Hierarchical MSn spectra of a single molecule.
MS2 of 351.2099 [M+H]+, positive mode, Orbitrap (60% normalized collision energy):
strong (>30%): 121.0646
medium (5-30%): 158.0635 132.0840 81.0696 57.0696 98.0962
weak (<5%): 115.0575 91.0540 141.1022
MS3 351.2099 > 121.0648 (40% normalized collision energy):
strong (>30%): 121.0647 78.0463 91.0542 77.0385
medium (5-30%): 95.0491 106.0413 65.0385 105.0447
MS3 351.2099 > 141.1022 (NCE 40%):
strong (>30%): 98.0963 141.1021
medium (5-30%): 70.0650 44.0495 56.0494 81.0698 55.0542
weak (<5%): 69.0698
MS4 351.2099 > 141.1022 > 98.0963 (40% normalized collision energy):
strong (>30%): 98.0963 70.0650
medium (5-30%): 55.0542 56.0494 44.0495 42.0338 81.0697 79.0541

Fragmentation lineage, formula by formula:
C19H31N2O2S+ -(C11H22N2OS)-> C8H9O+
C19H31N2O2S+ -(C12H18OS)-> C7H13N2O+ -(CHNO)-> C6H12N+
{"formula": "C19H30N2O2S", "smiles": "C(NC(=O)N1CCCCC1CSC(C)(C)C)c1ccc(OC)cc1"}
